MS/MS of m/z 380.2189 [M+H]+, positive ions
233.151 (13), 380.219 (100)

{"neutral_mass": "379.2121", "formula": "C20H25N7O", "fragments": "233.151 C11H17N6+", "name": "4-{3-ETHYL-[1,2,4]TRIAZOLO[4,3-B]PYRIDAZIN-7-YL}-N-(4-ETHYLPHENYL)PIPERAZINE-1-CARBOXAMIDE", "smiles": "CCc1ccc(NC(=O)N2CCN(c3cnn4c(CC)nnc4c3)CC2)cc1", "instrument": "Orbitrap ID-X", "collision_energy": "20% (normalized)"}
